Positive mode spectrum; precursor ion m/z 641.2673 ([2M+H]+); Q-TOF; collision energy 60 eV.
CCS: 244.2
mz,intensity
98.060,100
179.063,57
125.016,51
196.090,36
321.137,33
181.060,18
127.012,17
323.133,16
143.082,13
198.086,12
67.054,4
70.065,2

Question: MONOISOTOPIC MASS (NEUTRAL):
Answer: 320.1292
Question: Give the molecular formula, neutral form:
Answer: C17H21ClN2O2
Question: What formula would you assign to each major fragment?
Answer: 179.063 C11H12Cl+; 125.016 C7H6Cl+; 98.060 C5H8NO+
Question: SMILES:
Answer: Clc1ccc(C2(CNC(=O)C3CCCC(=O)N3)CCC2)cc1
Question: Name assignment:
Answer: (2R)-N-{[1-(4-chlorophenyl)cyclobutyl]methyl}-6-oxopiperidine-2-carboxamide
